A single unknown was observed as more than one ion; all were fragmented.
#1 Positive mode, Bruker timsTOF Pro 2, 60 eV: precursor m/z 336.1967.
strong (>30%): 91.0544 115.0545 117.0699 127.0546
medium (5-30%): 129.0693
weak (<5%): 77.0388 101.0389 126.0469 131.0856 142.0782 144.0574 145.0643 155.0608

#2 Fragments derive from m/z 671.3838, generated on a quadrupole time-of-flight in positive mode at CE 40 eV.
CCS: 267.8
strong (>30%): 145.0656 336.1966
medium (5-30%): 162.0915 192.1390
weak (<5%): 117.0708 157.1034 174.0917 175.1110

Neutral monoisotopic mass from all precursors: 335.1894 from 336.1967 as [M+H]+, 335.1883 from 671.3838 as [2M+H]+.
1. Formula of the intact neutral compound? C22H25NO2
2. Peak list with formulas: from the [M+H]+ precursor, 129.0693 C10H9+, 127.0546 C10H7+, 117.0699 C9H9+, 115.0545 C9H7+, 91.0544 C7H7+
3. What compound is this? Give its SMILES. O=C(NCC1(c2ccccc2)CCOCC1)C1CC1c1ccccc1
4. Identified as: 2-phenyl-N-[(4-phenyloxan-4-yl)methyl]cyclopropane-1-carboxamide
